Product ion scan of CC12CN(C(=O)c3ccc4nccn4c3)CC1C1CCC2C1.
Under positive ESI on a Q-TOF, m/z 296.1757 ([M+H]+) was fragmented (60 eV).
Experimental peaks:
m/z 78.034: 23% / 95.061: 9% / 117.045: 21% C7H5N2+ / 118.053: 28% C7H6N2+ / 119.061: 100% C7H7N2+ / 146.072: 3% C8H8N3+ / 147.056: 60% C8H7N2O+ / 162.067: 3% C8H8N3O+ / 174.067: 8% C9H8N3O+ / 186.067: 4% C10H8N3O+ / 200.145: 7% / 296.177: 3% C18H22N3O+.
